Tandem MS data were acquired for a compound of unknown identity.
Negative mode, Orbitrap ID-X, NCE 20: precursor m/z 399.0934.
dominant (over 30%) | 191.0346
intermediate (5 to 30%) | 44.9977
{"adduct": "[M+HCOO]-", "neutral_mass": "354.0951", "precursor_ion": "C17H19O11-", "fragments": "191.0346 C10H7O4-; 44.9977 CHO2-", "formula": "C16H18O9", "rdbe": "8", "class": "Phenylpropanoids and polyketides > Coumarins and derivatives > Coumarin glycosides", "np_class": "Shikimates and Phenylpropanoids / Coumarins / Simple coumarins", "groups": "alcohol, methoxy, glycoside, benzene ring", "smiles": "COc1cc2ccc(=O)oc2cc1OC1OC(CO)C(O)C(O)C1O", "name": "Scopolin"}
